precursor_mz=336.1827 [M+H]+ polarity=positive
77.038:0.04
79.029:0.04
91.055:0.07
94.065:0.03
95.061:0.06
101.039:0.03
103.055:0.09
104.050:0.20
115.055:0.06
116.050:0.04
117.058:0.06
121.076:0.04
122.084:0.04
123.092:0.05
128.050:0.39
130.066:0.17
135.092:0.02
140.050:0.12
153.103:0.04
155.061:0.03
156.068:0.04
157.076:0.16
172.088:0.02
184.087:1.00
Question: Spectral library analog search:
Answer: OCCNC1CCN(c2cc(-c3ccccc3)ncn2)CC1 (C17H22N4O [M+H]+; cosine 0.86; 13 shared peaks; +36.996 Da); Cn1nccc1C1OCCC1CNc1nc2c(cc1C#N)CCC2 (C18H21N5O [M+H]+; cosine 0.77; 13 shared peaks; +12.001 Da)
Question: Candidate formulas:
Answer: C11H23ClFN9 (+1.6 ppm), C19H21N5O (+2.4 ppm), C14H27FN3O3P (-5.9 ppm), C15H27ClFN3O2 (-6.4 ppm); 26 CHNOPSFCl formulas within 10 ppm
Question: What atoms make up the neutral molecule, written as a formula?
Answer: C19H21N5O
Question: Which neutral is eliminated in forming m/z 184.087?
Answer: C8H12N2O
Question: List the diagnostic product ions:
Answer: 77.038 = phenyl
Question: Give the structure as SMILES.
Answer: Cn1nccc1C1OCCC1CNc1cc(-c2ccccc2)ncn1
Question: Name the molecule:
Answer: N-{[(2R,3S)-2-(1-methyl-1H-pyrazol-5-yl)oxolan-3-yl]methyl}-6-phenylpyrimidin-4-amine
Question: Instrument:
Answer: Bruker timsTOF Pro 2
Question: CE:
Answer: 60 eV
Question: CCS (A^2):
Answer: 179.7
